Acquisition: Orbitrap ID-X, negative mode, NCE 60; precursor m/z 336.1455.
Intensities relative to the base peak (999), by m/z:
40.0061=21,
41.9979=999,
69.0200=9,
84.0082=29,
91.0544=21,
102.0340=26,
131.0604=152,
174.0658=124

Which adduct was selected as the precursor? [M-H]-
Molecular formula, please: C18H19N5O2
MS2 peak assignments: 41.9979 CNO-
Which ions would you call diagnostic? 41.9979 = cyanate
functional_groups: amide, alcohol, benzene ring
Can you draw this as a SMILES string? O=C(NC(CO)Cc1ccccc1)C(c1ccccc1)n1cnnn1
